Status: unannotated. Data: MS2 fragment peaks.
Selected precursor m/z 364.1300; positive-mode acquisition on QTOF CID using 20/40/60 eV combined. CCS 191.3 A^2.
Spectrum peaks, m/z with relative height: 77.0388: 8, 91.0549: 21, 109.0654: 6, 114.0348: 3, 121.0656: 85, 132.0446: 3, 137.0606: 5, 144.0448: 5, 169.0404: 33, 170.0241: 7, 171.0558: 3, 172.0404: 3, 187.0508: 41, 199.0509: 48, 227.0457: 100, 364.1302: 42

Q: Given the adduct [M+H]+, what is the neutral mass? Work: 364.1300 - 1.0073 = 363.1227 Da.
Only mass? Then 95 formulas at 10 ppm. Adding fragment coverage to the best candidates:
C13H17N9O2S +0.4 ppm, 100%
C17H18FN3O5 -0.9 ppm, 100%
C20H17N3O4 +2.3 ppm, 100%
C10H15F2N9O4 +3.4 ppm, 90%
Equal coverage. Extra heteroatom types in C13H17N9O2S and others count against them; C20H17N3O4 stands (+2.3 ppm, RDBE 14).
Breaking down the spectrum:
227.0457 C12H7N2O3+, loss of C8H11NO
199.0509 C11H7N2O2+, loss of C9H11NO2
187.0508 C10H7N2O2+, loss of C10H11NO2
170.0241 C10H4NO2+, loss of C10H14N2O2
169.0404 C10H5N2O+, loss of C10H13NO3
121.0656 C8H9O+, loss of C12H9N3O3
109.0654 C7H9O+, loss of C13H9N3O3
91.0549 C7H7+, loss of C13H11N3O4; benzyl/tropylium
77.0388 C6H5+, loss of C14H13N3O4; phenyl
Explained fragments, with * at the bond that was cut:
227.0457 *C(=O)Cn1cnc2c(oc3ccccc32)c1=O
199.0509 *Cn1cnc2c(oc3ccccc32)c1=O
187.0508 *n1cnc2c(oc3ccccc32)c1=O
121.0656 *Cc1cccc(OC)c1
The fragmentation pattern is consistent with COc1cccc(CNC(=O)Cn2cnc3c(oc4ccccc43)c2=O)c1, formula C20H17N3O4.
